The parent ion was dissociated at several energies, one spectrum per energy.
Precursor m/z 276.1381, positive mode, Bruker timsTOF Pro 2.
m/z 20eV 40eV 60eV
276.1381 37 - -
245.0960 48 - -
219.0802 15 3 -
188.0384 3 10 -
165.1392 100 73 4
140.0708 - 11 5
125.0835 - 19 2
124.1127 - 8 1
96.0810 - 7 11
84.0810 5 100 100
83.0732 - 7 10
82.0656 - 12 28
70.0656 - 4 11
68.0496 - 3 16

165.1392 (C10H17N2+) rules the low-energy spectrum, and 84.0810 (C5H10N+) rules the high-energy one.
adduct	[M+H]+
formula	C11H21N3O3S
smiles	C(C1CCCN1)N(C(=O)CS(=O)(=O)NC)C1CC1
